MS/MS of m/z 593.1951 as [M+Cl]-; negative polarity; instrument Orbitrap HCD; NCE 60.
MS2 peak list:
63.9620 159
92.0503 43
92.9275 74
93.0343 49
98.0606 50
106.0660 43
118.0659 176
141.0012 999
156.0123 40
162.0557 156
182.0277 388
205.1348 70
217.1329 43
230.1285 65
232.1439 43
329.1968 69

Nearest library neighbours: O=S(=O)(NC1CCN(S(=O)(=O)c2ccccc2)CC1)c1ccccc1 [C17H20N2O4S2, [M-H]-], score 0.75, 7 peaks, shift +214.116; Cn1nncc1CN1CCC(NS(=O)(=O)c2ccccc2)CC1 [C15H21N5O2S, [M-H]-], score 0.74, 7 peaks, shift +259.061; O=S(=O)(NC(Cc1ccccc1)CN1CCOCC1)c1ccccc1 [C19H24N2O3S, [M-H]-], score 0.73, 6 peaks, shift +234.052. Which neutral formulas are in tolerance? C26H34N6O6S (-0.6 ppm), C17H40ClFN6O9S (+1.2 ppm), C34H36ClFN2S (-2.6 ppm), C24H39ClF4N4S2 (+2.9 ppm), C32H35N2O5P (-4.8 ppm); 255 CHNOPSFCl formulas within 5 ppm. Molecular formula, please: C26H34N6O6S. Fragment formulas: 141.0012 C6H5O2S-, 118.0659 C8H8N-, 63.9620 O2S-. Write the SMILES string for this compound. NC(N)=NCCCCC(=O)Nc1ccc(CC(NC(=O)C2CCCN2S(=O)(=O)c2ccccc2)C(=O)O)cc1.
